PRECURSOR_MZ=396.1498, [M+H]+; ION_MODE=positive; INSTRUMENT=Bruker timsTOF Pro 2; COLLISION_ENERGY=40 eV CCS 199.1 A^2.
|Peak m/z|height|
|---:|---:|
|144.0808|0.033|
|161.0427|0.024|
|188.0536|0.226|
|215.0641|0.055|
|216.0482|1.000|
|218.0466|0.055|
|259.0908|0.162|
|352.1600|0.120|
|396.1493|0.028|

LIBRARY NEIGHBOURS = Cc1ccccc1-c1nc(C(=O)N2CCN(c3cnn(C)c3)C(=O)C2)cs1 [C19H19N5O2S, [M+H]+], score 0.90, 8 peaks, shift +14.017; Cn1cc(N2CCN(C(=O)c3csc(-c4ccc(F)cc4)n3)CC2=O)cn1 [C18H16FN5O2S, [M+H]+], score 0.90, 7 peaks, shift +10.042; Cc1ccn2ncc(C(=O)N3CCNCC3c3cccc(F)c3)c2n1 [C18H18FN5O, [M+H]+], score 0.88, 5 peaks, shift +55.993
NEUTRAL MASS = 395.1416
FORMULA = C20H21N5O2S
RDBE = 13
SMILES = Cc1ccc(-c2nc(C(=O)N3CCN(c4cnn(C)c4)C(=O)C3)cs2)c(C)c1
